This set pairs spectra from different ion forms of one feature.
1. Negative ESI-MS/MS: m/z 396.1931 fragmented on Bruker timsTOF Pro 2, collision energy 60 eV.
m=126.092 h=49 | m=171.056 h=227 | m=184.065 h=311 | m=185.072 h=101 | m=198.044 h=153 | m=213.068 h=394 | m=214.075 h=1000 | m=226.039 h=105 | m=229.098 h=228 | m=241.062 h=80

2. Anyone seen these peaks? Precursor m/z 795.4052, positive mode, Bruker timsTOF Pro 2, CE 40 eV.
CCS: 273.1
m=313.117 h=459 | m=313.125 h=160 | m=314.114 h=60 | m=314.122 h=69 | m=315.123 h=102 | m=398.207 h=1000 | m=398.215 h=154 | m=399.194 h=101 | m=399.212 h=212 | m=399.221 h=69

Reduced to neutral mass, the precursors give 397.2004 from 396.1931 as [M-H]-, 397.1990 from 795.4052 as [2M+H]+.
So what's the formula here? C22H27N3O4. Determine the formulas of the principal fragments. from the [M-H]- precursor, 229.098 C13H13N2O2-, 214.075 C12H10N2O2-, 213.068 C12H9N2O2-, 184.065 C11H8N2O-, 171.056 C10H7N2O-. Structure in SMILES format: COc1cc(OC)cc(-c2cccc(NC(=O)C3CC(=O)N(C(C)(C)C)C3)n2)c1. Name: 1-tert-butyl-N-[6-(3,5-dimethoxyphenyl)pyridin-2-yl]-5-oxopyrrolidine-3-carboxamide.
